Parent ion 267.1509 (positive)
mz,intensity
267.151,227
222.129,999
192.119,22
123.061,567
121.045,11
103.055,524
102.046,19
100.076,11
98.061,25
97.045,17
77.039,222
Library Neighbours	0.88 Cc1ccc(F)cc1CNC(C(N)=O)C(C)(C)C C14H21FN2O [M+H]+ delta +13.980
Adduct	[M+H]+
Formula	C14H19FN2O2
Fragments	222.129 C13H17FNO+, 123.061 C8H8F+, 103.055 C8H7+, 77.039 C6H5+
Neutral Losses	CH3NO (formamide (or NH3 + CO)) to 222.129
Diagnostic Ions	77.039 = phenyl
Smiles	CC1OCCN(CCc2ccccc2F)C1C(N)=O
Instrument	Bruker timsTOF Pro 2
Collision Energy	stepped 20/40/60 eV
Ccs	154.1
